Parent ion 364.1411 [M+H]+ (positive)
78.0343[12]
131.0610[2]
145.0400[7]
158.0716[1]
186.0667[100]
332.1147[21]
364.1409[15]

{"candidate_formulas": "C19H17N5O3 (+1.9 ppm), C18H21NO7 (+5.6 ppm), C14H23F2N5S2 (-6.8 ppm), C12H22N5O6P (+8.4 ppm); 86 CHNOPSFCl formulas within 10 ppm", "formula": "C19H17N5O3", "fragments": "332.1147 C18H14N5O2+, 186.0667 C10H8N3O+, 145.0400 C8H5N2O+, 78.0343 C5H4N+", "neutral_losses": "CH4O (methanol) to 332.1147", "smiles": "COCc1nc2cc(NC(=O)c3cnn(-c4ccccn4)c3C)ccc2o1", "instrument": "Bruker timsTOF Pro 2", "collision_energy": "stepped 20/40/60 eV", "ccs": "196.2"}
